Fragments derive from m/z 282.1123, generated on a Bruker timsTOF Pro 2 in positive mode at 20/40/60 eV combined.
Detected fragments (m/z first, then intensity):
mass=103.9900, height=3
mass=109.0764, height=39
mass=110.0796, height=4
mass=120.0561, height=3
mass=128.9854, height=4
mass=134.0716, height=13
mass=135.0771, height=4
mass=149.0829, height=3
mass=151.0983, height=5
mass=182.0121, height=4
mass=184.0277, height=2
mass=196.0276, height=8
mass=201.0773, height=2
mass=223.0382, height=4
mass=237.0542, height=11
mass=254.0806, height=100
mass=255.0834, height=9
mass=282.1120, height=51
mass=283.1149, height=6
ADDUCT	[M+H]+
CANDIDATE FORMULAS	C17H15NO3 (-0.6 ppm), C12H16ClN5O (+2.4 ppm), C10H20NO6P (+7.8 ppm); 30 CHNOPSFCl formulas within 10 ppm
FORMULA	C12H16ClN5O
SMILES	CCOc1nc(Nc2c(C)nn(C)c2C)ncc1Cl
